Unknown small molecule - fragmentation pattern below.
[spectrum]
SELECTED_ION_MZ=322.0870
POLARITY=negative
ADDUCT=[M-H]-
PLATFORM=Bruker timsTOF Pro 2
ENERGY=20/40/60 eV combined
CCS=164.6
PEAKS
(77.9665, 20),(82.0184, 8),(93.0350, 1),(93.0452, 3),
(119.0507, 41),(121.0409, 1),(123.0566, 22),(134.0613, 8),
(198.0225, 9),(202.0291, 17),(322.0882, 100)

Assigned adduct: [M-H]-. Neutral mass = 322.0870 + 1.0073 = 323.0943 Da.
Accurate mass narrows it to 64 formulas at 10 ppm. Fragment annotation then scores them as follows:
C14H17N3O4S +0.9 ppm, 100%
C13H15FN5O2P -1.4 ppm, 100%
C11H18FN3O5S -2.6 ppm, 100%
Tied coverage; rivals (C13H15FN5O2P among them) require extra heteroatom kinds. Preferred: C14H17N3O4S, +0.9 ppm, RDBE 8.
How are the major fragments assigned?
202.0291 C6H8N3O3S-, loss of C8H8O
198.0225 C8H8NO3S-, loss of C6H8N2O
134.0613 C8H8NO-, loss of C6H8N2O3S
123.0566 C6H7N2O-, loss of C8H9NO3S
119.0507 C8H7O-, loss of C6H9N3O3S
82.0184 C3H2N2O-, loss of C11H14NO3S
77.9665 NO2S-, loss of C14H16N2O2
Structure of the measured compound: N-[(1R)-1-(3-hydroxyphenyl)ethyl]-5H,6H,7H-pyrazolo[3,2-b][1,3]oxazine-3-sulfonamide, C14H17N3O4S, CC(NS(=O)(=O)c1cnn2c1OCCC2)c1cccc(O)c1.
